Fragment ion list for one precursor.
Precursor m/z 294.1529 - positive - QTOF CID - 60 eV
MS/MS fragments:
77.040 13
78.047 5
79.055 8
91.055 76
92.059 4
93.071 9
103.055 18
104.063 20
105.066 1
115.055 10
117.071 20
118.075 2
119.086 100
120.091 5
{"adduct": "[M+H]+", "neutral_mass": "293.1449", "precursor_ion": "C16H24NO2S+", "fragments": "119.086 C9H11+; 104.063 C8H8+; 91.055 C7H7+", "diagnostic_ions": "91.055 = benzyl/tropylium; 77.040 = phenyl", "formula": "C16H23NO2S", "rdbe": "6", "groups": "amide; benzene ring", "smiles": "Cc1ccc(C)c(CS(=O)CC(=O)NC2CCCC2)c1"}
